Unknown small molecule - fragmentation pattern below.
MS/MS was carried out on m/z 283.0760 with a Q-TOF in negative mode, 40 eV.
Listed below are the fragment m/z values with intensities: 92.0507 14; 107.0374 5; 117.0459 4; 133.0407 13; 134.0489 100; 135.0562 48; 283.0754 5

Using [M-H]-, the arithmetic 283.0760 + 1.0073 gives 284.0833 Da for M.
10 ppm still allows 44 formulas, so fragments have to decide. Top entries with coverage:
C12H16N2O4S +0.7 ppm, 100%
C15H13ClN4 +1.4 ppm, 100%
C13H12N6S -4.0 ppm, 100%
C16H8N6 +7.9 ppm, 100%
Tie-break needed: C12H16N2O4S = C16H8N6 on fragment coverage. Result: C12H16N2O4S (+0.7 ppm, RDBE 6).
Fragment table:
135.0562 C7H7N2O-, loss of C5H8O3S
134.0489 C7H6N2O-, loss of C5H9O3S
133.0407 C7H5N2O-, loss of C5H10O3S
117.0459 C7H5N2-, loss of C5H10O4S
92.0507 C6H6N-, loss of C6H9NO4S
Parts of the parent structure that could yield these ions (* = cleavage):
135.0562 *Nc1ccc(C(N)=O)cc1
134.0489 *Nc1ccc(C(N)=O)cc1
133.0407 *Nc1ccc(C(N)=O)cc1
92.0507 *Nc1ccc(*)cc1
The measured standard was 4-[(oxolan-2-yl)methanesulfonamido]benzamide (C12H16N2O4S), SMILES NC(=O)c1ccc(NS(=O)(=O)CC2CCCO2)cc1.
